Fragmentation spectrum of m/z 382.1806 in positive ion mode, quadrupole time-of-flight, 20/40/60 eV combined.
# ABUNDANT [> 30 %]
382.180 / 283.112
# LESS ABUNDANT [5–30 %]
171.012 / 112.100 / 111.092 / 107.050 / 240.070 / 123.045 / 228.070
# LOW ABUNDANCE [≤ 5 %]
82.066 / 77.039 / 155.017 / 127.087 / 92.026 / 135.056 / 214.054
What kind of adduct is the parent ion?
[M+H]+
Precursor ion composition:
C18H28N3O4S+
Which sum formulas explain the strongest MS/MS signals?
283.112 C13H19N2O3S+, 171.012 C7H7O3S+, 112.100 C6H12N2+, 111.092 C6H11N2+, 107.050 C7H7O+
Going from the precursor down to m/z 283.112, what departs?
C5H9NO
Deduce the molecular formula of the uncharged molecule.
C18H27N3O4S
What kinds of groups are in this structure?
amide, methoxy, tertiary amine, sulfonamide, benzene ring, pyrrolidine
Structure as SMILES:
COc1ccc(S(=O)(=O)N2CCCN(CC(=O)N3CCCC3)CC2)cc1
